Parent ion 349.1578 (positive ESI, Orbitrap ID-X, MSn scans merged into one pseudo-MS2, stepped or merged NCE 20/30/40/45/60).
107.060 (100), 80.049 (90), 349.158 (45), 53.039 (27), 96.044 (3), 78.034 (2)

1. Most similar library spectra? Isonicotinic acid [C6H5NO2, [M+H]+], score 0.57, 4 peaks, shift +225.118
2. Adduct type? [M+H]+
3. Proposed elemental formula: C18H24N2O3S
4. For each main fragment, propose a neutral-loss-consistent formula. 107.060 C6H7N2+; 80.049 C5H6N+
5. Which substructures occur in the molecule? sulfonamide, benzene ring, pyridine
6. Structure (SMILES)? c1cnccc1CNS(=O)(=O)c1cc(C(C)C)c(OCC)cc1C
